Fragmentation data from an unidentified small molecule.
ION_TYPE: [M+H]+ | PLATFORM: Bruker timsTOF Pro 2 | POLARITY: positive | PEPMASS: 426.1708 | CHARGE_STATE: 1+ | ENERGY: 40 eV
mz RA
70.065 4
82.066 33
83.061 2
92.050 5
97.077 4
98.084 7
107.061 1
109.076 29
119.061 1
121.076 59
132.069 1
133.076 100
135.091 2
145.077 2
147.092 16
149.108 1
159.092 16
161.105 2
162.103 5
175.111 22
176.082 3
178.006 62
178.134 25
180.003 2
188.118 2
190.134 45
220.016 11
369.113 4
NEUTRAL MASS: 425.1619
PRECURSOR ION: C22H25ClN5O2+
FRAGMENTS: 178.006 C9H5ClNO+, 133.076 C8H9N2+, 121.076 C7H9N2+
FORMULA: C22H24ClN5O2
RDBE: 13
GROUPS: amide; tertiary amine; benzene ring; pyridine; piperazine; aryl chloride
SMILES: C1CN(C)CCN1c1ncccc1CNC(=O)c1c(-c2ccccc2Cl)noc1C
